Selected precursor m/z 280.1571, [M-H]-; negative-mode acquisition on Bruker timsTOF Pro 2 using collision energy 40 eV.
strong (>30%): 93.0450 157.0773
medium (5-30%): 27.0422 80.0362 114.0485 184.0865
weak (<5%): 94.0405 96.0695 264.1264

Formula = C16H19N5
Smiles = CC(NCc1cn(C)nc1-c1ccccc1)c1c[nH]cn1
